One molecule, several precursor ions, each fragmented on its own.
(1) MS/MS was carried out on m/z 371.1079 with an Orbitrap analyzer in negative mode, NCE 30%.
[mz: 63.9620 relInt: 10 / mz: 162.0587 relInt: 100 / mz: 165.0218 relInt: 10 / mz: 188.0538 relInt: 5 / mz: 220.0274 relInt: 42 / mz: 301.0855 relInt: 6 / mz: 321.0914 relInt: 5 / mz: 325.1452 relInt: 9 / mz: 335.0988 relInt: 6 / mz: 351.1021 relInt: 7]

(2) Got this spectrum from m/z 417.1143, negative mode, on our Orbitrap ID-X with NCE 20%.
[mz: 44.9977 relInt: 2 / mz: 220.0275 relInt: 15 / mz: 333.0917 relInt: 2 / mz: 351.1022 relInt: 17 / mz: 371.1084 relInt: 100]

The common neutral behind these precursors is 372.1152 from 371.1079 as [M-H]-; 372.1161 from 417.1143 as [M+HCOO]-.
formula: C16H19ClF2N4O2
fragments: from the [M-H]- precursor, 351.1021 C16H17ClFN4O2-, 321.0914 C15H15ClFN4O-, 301.0855 C15H14ClN4O-, 220.0274 C10H7ClN3O-
smiles: N1(C(=O)NCc2nc3cccc(Cl)c3n2C)CCC(F)(F)C(CO)C1
name: N-[(7-chloro-1-methyl-1H-1,3-benzodiazol-2-yl)methyl]-4,4-difluoro-3-(hydroxymethyl)piperidine-1-carboxamide
